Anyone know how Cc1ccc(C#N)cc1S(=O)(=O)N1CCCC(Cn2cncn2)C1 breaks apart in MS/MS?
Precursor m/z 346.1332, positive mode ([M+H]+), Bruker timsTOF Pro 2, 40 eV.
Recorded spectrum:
(70.040, 3) (82.066, 9) (89.039, 7) (96.081, 12) (97.089, 8)
(116.050, 100) (134.061, 4) (144.057, 17) (180.012, 59) (182.028, 2)
(209.039, 3) (223.054, 47) (277.102, 16) (346.133, 3)
CCS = 180.7
